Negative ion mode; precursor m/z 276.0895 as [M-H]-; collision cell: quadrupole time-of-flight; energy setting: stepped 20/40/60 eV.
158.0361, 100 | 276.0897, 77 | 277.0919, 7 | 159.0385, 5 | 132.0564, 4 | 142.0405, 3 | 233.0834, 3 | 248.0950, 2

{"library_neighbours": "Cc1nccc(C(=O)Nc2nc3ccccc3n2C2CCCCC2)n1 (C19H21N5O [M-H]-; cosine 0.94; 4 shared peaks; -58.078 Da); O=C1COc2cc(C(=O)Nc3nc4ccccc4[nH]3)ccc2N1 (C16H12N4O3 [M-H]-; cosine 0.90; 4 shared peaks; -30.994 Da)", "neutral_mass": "277.0964", "formula": "C15H11N5O", "fragments": "158.0361 C8H4N3O-, 142.0405 C8H4N3-, 132.0564 C7H6N3-", "groups": "amide, benzene ring, imidazole, pyrimidine", "smiles": "O=C(Nc1nc2ccccc2[nH]1)c1cc2cccn2cn1"}
